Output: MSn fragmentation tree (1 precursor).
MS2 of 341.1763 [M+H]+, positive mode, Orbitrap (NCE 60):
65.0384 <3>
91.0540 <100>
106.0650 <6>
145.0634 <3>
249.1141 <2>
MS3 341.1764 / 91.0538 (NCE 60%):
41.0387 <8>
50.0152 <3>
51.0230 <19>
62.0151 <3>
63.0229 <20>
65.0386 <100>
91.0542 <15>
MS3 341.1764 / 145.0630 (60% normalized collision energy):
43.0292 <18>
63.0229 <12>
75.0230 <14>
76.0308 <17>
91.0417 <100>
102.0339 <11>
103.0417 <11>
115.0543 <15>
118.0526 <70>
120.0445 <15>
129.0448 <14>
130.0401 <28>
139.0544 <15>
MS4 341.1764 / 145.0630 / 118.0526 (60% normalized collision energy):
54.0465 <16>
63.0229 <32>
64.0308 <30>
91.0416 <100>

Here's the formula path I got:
C22H21N4+, minus C15H14N4 gives C7H7+
C22H21N4+, minus C14H14N gives C8H7N3+, minus CHN gives C7H6N2+
1. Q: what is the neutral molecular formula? C22H20N4
2. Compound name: DBeQ
3. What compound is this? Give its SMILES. c1ccc(CNc2nc(NCc3ccccc3)c3ccccc3n2)cc1
